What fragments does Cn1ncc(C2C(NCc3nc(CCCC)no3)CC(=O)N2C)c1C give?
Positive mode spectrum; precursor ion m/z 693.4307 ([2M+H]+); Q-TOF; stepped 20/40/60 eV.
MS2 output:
strong (>30%): 251.152 [C12H19N4O2+] 316.178 [C16H22N5O2+] 347.219 [C17H27N6O2+]
medium (5-30%): 134.084 [C8H10N2+] 178.099 [C9H12N3O+] 189.113 [C10H13N4+] 190.098 [C10H12N3O+] 205.107 [C10H13N4O+] 218.096 221.142 [C11H17N4O+] 260.116 [C12H14N5O2+]
Ion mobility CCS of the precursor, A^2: 266.1
